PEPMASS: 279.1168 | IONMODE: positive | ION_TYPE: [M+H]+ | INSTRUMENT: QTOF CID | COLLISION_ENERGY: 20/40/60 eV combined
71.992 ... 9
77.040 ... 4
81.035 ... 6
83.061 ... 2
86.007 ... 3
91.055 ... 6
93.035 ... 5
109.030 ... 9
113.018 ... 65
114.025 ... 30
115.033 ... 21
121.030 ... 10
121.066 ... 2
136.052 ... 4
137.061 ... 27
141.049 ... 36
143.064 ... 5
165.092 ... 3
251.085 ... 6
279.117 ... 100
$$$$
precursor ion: C14H19N2O2S+
fragments: 141.049 C6H9N2S+, 137.061 C8H9O2+, 115.033 C4H7N2S+, 114.025 C4H6N2S+, 113.018 C4H5N2S+
formula: C14H18N2O2S
groups: thioether; benzene ring; imidazole
smiles: CCOc1ccccc1OCCSc1nccn1C
